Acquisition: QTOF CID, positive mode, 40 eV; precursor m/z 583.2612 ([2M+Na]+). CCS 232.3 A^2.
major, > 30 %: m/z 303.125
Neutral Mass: 280.1358
Formula: C13H20N4OS
Precursor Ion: C26H40N8NaO2S2+
Fragments: 303.125 C13H20N4NaOS+
